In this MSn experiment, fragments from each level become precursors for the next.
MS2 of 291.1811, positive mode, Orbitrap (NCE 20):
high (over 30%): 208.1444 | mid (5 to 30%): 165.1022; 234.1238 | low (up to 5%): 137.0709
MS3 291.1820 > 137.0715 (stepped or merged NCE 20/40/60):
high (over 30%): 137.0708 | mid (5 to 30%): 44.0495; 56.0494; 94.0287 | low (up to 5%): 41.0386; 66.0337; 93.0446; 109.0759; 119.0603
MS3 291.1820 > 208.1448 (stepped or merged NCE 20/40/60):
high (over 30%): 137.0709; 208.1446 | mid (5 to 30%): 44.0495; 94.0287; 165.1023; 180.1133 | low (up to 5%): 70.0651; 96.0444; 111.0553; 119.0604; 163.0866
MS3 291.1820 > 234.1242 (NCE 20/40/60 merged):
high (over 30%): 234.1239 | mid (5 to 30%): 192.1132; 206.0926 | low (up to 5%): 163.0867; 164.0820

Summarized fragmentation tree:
C15H23N4O2+ -(C8H14N2O)-> C7H9N2O+
C15H23N4O2+ -(C4H5NO)-> C11H18N3O+
C15H23N4O2+ -(C3H7N)-> C12H16N3O2+
ADDUCT	[M+H]+
FORMULA	C15H22N4O2
SMILES	CCOc1cccc(N2CCN(C(=O)NC3CC3)CC2)n1
